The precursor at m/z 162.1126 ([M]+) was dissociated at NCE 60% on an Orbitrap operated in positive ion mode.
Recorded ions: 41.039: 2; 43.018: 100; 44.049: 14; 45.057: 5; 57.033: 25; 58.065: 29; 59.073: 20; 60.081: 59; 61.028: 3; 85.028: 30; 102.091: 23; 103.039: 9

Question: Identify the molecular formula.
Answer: C7H16NO3+
Question: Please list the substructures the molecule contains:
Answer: carboxylic acid, alcohol, quaternary ammonium
Question: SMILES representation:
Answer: C[N+](C)(C)CC(O)CC(=O)O
Question: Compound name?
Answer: L-carnitine
Question: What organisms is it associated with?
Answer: Homo sapiens, Caenorhabditis elegans
